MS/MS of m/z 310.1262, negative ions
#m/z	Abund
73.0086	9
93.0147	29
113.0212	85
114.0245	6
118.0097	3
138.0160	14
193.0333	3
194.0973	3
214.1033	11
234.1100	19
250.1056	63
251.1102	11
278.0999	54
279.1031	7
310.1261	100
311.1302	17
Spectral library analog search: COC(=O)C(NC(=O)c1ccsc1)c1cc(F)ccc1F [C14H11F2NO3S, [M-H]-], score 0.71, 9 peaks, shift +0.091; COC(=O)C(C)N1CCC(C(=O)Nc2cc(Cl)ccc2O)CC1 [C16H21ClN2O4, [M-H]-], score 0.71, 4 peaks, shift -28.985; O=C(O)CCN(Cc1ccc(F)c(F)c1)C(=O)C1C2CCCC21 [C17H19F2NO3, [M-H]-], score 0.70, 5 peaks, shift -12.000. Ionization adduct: [M-H]-. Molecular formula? C16H19F2NO3. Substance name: methyl 1-(3,4-difluorobenzamido)-4-methylcyclohexane-1-carboxylate. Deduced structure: COC(=O)C1(NC(=O)c2ccc(F)c(F)c2)CCC(C)CC1. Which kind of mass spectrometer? Bruker timsTOF Pro 2. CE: stepped 20/40/60 eV. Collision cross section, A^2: 171.7.
